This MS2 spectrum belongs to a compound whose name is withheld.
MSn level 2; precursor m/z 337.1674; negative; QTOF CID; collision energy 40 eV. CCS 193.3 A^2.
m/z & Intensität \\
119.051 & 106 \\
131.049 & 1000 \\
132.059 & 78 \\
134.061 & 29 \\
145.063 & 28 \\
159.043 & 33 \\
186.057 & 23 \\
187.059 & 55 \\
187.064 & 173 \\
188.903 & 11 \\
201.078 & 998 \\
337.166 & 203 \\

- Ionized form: [M-H]-
- Elemental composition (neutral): C19H22N4O2
- Translate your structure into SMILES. CCN(C(=O)c1cnc2[nH]c(C)nc2c1)C(C)c1cccc(OC)c1
